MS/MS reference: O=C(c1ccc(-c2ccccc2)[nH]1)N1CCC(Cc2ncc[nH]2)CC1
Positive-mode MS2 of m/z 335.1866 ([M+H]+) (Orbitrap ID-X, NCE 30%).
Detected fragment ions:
192.113; I=48 (C10H14N3O+) | 170.060; I=23 (C11H8NO+) | 166.134; I=100 (C9H16N3+) | 149.107; I=5 (C9H13N2+)
